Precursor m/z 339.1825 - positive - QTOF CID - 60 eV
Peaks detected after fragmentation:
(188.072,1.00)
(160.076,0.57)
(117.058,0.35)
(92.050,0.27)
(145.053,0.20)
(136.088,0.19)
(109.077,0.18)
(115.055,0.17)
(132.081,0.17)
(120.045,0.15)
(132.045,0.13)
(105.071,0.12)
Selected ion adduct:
[M+H]+
What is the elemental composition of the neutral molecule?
C19H22N4O2
Putative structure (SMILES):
CC(C)(C)c1ncc(NC(=O)c2cccc(NC(=O)C3CC3)c2)cn1
